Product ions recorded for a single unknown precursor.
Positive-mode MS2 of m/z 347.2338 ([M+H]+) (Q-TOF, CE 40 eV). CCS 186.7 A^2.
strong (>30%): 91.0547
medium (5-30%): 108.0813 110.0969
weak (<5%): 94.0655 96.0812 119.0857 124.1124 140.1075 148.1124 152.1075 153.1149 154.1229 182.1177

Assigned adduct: [M+H]+. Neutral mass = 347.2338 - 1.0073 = 346.2265 Da.
20 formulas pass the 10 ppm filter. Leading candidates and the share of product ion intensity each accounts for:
C13H30N8OS +0.6 ppm, 100%
C20H30N2O3 +2.5 ppm, 100%
C14H31N6O2P +5.5 ppm, 100%
Parsimony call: C20H30N2O3 (+2.5 ppm, RDBE 7) beats C13H30N8OS, which covers the fragments equally but needs more heteroatom kinds.
Assigned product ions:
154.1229 C9H16NO+, loss of C11H15NO2
148.1124 C10H14N+, loss of C10H17NO3
140.1075 C8H14NO+, loss of C12H17NO2
110.0969 C7H12N+, loss of C13H19NO3
108.0813 C7H10N+, loss of C13H21NO3
96.0812 C6H10N+, loss of C14H21NO3
91.0547 C7H7+, loss of C13H24N2O3; benzyl/tropylium
Substructures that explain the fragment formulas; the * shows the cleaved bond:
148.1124 *C(C)CN(*)Cc1ccccc1
108.0813 *N(*)Cc1ccccc1
91.0547 *Cc1ccccc1
Our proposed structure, CCOCC(=O)N1CCC2(CC1)CN(Cc1ccccc1)CC(C)O2, matches the formula C20H30N2O3.
